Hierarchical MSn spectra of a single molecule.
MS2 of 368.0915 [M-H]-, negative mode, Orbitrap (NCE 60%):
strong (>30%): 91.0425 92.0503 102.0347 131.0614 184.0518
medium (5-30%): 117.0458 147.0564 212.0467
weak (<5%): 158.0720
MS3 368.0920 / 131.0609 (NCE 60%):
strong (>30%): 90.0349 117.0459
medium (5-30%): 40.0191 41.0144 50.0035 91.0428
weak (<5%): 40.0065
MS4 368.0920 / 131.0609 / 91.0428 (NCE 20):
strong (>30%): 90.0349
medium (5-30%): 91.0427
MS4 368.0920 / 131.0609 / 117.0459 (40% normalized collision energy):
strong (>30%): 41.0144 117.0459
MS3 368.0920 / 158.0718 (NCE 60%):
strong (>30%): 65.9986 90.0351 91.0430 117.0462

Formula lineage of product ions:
C18H15ClN5O2-, minus C10H8ClN3O2 gives C8H7N2-, minus C2H2N gives C6H5N-
C18H15ClN5O2-, minus C10H8ClN3O2 gives C8H7N2-, minus CH2 gives C7H5N2-
C18H15ClN5O2-, minus C9H7ClN2O2 gives C9H8N3-
formula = C18H16ClN5O2
smiles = CC(=O)Nc1cc(NC(=O)Cc2cnn(-c3ccccc3)n2)ccc1Cl
